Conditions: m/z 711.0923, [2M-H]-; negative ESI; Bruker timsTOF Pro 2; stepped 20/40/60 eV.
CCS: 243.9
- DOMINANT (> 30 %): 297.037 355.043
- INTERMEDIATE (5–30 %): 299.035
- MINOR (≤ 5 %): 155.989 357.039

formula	C14H16N2O5S2
groups	carboxylic acid; sulfonamide; benzene ring; thiazole
smiles	Cc1ncsc1CN(C)S(=O)(=O)c1ccc(OCC(=O)O)cc1
name	2-(4-{methyl[(4-methyl-1,3-thiazol-5-yl)methyl]sulfamoyl}phenoxy)acetic acid
